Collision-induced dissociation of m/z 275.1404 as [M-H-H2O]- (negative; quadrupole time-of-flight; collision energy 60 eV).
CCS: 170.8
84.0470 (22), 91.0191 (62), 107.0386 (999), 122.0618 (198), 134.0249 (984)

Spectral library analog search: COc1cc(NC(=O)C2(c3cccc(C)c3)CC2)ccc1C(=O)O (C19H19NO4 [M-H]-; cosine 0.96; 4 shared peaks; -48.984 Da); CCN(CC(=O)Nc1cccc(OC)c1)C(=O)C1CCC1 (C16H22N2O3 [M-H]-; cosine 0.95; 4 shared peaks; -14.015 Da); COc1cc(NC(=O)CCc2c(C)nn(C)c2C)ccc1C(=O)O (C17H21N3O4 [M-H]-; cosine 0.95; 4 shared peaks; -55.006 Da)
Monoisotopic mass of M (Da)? 294.1580
Formula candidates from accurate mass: C15H22N2O4 (+1.0 ppm), C15H25ClF2O (+6.9 ppm), C13H21F3N2O2 (+9.3 ppm); 21 CHNOPSFCl formulas within 10 ppm
Formula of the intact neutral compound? C15H22N2O4
Precursor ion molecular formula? C15H19N2O3-
Interpreted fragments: 134.0249 C7H4NO2-, 122.0618 C7H8NO-, 107.0386 C6H5NO-, 91.0191 C6H3O-
Groups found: ester; methoxy; tertiary amine; morpholine; pyrrolidine; furan
SMILES: COC(=O)c1ccc(C(C)N2CC3OCCN(C)C3C2)o1
